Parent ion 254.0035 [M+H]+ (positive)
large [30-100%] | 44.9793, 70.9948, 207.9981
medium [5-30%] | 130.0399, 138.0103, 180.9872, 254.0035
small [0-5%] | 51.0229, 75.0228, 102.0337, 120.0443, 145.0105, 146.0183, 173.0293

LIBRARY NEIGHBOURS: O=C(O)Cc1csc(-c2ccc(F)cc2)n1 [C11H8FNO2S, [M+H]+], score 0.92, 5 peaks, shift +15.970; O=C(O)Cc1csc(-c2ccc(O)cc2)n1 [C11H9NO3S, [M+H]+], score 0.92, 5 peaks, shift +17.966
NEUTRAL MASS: 252.9964
CANDIDATE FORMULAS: C11H8ClNO2S (-0.8 ppm), C5H7ClF3NO5 (-1.0 ppm), C8H3N3O7 (-3.5 ppm), C7H9FNO4PS (-4.6 ppm); 16 CHNOPSFCl formulas within 5 ppm
FORMULA: C11H8ClNO2S
FRAGMENTS: 207.9981 C10H7ClNS+; 173.0293 C10H7NS+; 75.0228 C6H3+
NEUTRAL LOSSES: CH2O2 (formic acid (or H2O + CO)) to 207.9981
SMILES: O=C(O)Cc1csc(-c2ccccc2Cl)n1
INSTRUMENT: Orbitrap ID-X, MSn scans merged into one pseudo-MS2
COLLISION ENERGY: NCE 20/30/40/60 merged
